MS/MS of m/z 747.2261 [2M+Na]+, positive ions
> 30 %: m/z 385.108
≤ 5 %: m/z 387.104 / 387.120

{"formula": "C20H15FN4O2", "instrument": "Bruker timsTOF Pro 2", "collision_energy": "20 eV", "ccs": "277.7"}
